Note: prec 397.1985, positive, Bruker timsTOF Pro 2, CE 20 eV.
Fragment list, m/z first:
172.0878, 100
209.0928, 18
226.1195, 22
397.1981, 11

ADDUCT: [M+H]+
FORMULA: C20H24N6O3
FRAGMENTS: 226.1195 C10H16N3O3+; 209.0928 C10H13N2O3+; 172.0878 C10H10N3+
GROUPS: amide, imide, urea, benzene ring
SMILES: CC(NC(=O)CCN1C(=O)NC2(CCCC2)C1=O)c1ccc(-n2cncn2)cc1
